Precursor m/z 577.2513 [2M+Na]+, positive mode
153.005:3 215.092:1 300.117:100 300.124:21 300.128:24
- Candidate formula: C15H19NO4
- RDB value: 7
- Instrument: Bruker timsTOF Pro 2
- Energy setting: stepped 20/40/60 eV
- CCS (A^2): 235.1
